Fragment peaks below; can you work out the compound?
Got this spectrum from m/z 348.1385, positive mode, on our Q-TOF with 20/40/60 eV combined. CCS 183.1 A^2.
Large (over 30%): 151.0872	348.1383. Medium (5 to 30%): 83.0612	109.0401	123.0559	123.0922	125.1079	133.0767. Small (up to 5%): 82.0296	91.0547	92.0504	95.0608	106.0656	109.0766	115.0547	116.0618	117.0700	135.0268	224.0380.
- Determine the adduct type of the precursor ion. [M+H]+
- Write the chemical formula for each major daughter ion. 151.0872 C8H11N2O+; 123.0559 C6H7N2O+; 109.0401 C5H5N2O+
- Single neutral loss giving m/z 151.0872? C9H11NO2S
- Top-ranked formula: C17H21N3O3S
- What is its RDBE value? 9
- Canonical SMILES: CC(C)c1nn(C)cc1C(=O)NCC1CS(=O)(=O)c2ccccc21
